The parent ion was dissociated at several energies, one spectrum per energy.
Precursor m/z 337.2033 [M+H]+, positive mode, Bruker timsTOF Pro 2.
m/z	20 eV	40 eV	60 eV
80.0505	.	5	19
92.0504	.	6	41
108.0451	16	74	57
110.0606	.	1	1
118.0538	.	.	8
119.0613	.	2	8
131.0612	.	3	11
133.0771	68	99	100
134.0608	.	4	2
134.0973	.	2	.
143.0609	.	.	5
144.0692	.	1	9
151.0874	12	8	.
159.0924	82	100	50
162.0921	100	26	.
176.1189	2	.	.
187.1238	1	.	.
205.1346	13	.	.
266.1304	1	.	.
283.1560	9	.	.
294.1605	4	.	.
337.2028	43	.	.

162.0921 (C10H12NO+) dominates at low energy and 133.0771 (C8H9N2+) at high energy.
{"formula": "C20H24N4O", "smiles": "c1(C(C)NCc2ccc(OCC3CC3)nc2)nc2ccccc2n1C"}
